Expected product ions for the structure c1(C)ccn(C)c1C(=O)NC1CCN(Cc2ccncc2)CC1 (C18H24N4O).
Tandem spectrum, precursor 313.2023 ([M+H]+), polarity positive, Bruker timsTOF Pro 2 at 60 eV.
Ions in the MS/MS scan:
{"mz": [65.0393,67.0546,77.0388,78.0341,80.0500,92.0503,93.0580,94.0660,122.0609],
 "abundance": [5,11,15,5,5,11,13,31,100],
 "ion": ["C5H5+","C5H7+","C6H5+","C5H4N+","C5H6N+","C6H6N+","C6H7N+","C6H8N+","C7H8NO+"]}
Collision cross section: 175.7
